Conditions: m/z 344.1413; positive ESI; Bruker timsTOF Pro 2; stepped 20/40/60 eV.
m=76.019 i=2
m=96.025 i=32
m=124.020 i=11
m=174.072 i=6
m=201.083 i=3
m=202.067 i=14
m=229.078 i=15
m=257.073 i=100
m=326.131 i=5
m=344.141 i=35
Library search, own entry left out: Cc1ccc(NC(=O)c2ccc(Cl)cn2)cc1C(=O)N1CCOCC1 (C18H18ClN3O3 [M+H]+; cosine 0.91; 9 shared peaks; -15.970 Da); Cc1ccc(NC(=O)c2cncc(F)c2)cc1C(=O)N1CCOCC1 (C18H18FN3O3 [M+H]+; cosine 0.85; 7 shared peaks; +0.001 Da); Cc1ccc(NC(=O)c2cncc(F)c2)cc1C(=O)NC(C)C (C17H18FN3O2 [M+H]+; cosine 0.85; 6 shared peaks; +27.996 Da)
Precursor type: [M+H]+
Formulas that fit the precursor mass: C12H24Cl2FN5O (-0.5 ppm), C18H18FN3O3 (+2.3 ppm), C11H26N3O5PS (+2.8 ppm), C10H19F6N3O3 (+2.8 ppm), C16H15F2N7 (-4.9 ppm); 59 CHNOPSFCl formulas within 10 ppm
Candidate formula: C18H18FN3O3
Assigned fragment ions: 326.131 C18H17FN3O2+, 257.073 C14H10FN2O2+, 229.078 C13H10FN2O+, 124.020 C6H3FNO+, 96.025 C5H3FN+
2D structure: Cc1ccc(NC(=O)c2ccc(F)cn2)cc1C(=O)N1CCOCC1
